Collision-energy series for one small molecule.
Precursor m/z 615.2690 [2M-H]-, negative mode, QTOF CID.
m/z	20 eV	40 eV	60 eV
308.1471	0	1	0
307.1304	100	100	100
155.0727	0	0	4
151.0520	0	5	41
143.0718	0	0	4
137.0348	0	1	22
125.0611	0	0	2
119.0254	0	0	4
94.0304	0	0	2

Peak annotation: 307.1304 C15H19N2O5-, 151.0520 C7H7N2O2-, 137.0348 C6H5N2O2-. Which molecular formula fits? C15H20N2O5. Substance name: 3-[(3-methoxypyridin-2-yl)formamido]-2-(oxan-4-yl)propanoic acid. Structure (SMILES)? COc1cccnc1C(=O)NCC(C(=O)O)C1CCOCC1.
